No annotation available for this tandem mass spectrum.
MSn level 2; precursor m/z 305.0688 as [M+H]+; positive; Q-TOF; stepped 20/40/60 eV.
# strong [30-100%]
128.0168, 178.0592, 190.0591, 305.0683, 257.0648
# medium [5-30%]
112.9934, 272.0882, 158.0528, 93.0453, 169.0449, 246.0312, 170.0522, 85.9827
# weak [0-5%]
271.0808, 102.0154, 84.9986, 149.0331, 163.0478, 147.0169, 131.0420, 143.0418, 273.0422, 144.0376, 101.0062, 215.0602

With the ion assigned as [M+H]+, the free molecule has mass 305.0688 - 1.0073 = 304.0615.
Neutral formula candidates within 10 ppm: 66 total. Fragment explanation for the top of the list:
C8H12F4N4O2S -0.6 ppm, 78%
C13H15ClF2N2S +0.9 ppm, 77%
C11H11F3N4OS +3.1 ppm, 95%
Fragments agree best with C11H11F3N4OS, which has 7 rings plus double bonds and a +3.1 ppm error.
Key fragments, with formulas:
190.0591 C7H7F3N3+, loss of C4H5NOS
178.0592 C6H7F3N3+, loss of C5H5NOS
170.0522 C7H6F2N3+, loss of C4H6FNOS
158.0528 C6H6F2N3+, loss of C5H6FNOS
149.0331 C5H4F3N2+, loss of C6H8N2OS
128.0168 C5H6NOS+, loss of C6H6F3N3
93.0453 C5H5N2+, loss of C6H7F3N2OS
Result: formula C11H11F3N4OS, SMILES COc1cc(CN(C)c2nccc(C(F)(F)F)n2)sn1
